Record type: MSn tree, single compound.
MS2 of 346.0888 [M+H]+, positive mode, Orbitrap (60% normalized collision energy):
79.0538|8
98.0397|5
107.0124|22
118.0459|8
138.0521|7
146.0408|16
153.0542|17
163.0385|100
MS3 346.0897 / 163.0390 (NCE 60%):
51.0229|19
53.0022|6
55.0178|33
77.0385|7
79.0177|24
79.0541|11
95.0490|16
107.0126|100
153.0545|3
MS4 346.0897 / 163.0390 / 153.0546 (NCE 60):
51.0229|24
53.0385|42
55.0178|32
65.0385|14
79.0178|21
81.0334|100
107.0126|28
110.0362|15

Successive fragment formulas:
C15H15F3NO5+, minus C6H8F3NO2 gives C9H7O3+
Empirical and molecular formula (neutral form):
C15H14F3NO5
Canonical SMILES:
O=C(c1ccc2c(c1)OCCO2)N1CCC(C(=O)O)(C(F)(F)F)C1
